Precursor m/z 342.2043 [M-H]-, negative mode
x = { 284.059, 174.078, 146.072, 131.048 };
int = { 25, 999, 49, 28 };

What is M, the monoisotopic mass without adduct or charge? 343.2121
Which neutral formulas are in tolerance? C22H27F2N (+1.2 ppm), C17H25N7O (-1.4 ppm), C14H31F2N3O2S (+3.1 ppm); 11 CHNOPSFCl formulas within 5 ppm
Which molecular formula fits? C17H25N7O
What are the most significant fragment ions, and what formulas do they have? 174.078 C8H8N5-, 146.072 C8H8N3-
Predicted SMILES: Cc1nnnn1-c1cccc(NC(=O)NCCN2CCC(C)CC2)c1
Instrument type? Orbitrap ID-X
CE: NCE 30
